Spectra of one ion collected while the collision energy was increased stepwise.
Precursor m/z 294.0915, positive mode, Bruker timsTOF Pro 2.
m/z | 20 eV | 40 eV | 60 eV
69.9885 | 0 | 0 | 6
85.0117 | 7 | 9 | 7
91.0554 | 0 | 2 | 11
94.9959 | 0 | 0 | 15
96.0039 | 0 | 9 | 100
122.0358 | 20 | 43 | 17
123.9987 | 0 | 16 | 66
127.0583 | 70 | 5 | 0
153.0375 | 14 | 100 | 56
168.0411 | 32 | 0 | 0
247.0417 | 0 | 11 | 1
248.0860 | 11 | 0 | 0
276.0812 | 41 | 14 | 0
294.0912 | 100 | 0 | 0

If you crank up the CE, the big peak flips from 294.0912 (C13H16N3O3S+) to 96.0039 (C5H4S+).
Question: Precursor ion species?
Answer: [M+H]+
Question: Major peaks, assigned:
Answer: 276.0812 C13H14N3O2S+; 248.0860 C12H14N3OS+; 168.0411 C6H6N3O3+; 153.0375 C8H9OS+; 127.0583 C7H11S+; 122.0358 C5H4N3O+; 96.0039 C5H4S+; 94.9959 C5H3S+
Question: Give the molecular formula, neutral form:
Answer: C13H15N3O3S
Question: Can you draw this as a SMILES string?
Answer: CCCc1ccc(C(=O)Nc2ccn(CC(=O)O)n2)s1
Question: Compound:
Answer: 2-[3-(5-propylthiophene-2-amido)-1H-pyrazol-1-yl]acetic acid
